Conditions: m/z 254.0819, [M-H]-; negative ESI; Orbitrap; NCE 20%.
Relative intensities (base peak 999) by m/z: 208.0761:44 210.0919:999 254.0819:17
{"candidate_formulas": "C15H13NO3 (-1.4 ppm), C6H15FN5O3P (-1.9 ppm), C10H14ClN5O (+1.9 ppm), C7H15ClFN5O2 (-2.6 ppm); 12 CHNOPSFCl formulas within 5 ppm", "formula": "C15H13NO3", "fragments": "210.0919 C14H12NO-, 208.0761 C14H10NO-", "rdbe": "10", "smiles": "O=C(c1ccccc1)c1ccc2n1CCC2C(=O)O", "name": "Ketorolac"}
